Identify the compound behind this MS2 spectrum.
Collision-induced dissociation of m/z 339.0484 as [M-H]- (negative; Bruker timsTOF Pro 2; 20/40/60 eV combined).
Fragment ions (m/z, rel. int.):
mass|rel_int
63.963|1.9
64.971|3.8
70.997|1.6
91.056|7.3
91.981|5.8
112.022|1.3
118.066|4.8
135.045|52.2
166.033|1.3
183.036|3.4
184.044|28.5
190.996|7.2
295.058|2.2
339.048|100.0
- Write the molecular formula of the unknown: C14H16N2O4S2
- Chemical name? 4-[2-(2,4-dimethyl-1,3-thiazole-5-sulfonamido)ethyl]benzoic acid
- Propose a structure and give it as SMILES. Cc1nc(C)c(S(=O)(=O)NCCc2ccc(C(=O)O)cc2)s1
